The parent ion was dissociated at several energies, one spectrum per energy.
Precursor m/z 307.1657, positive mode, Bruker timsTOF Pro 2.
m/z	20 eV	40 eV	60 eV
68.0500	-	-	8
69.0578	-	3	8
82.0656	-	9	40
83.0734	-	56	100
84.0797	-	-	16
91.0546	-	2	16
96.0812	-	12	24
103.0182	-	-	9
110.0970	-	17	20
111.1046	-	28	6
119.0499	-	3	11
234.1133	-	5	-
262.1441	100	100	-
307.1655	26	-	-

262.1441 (C15H20NO3+) rules the low-energy spectrum, and 83.0734 (C5H9N+) rules the high-energy one.
Question: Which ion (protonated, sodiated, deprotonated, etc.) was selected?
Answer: [M+H]+
Question: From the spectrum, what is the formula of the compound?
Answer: C16H22N2O4
Question: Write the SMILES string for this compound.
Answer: COC(=O)c1ccc(OCCN2CCCCC2C(N)=O)cc1
